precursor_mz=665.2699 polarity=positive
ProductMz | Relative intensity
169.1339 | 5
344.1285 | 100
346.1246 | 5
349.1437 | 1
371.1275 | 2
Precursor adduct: [2M+Na]+. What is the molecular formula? C17H23NO3S. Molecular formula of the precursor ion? C34H46N2NaO6S2+. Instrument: Bruker timsTOF Pro 2. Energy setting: 20/40/60 eV combined. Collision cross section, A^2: 261.3.
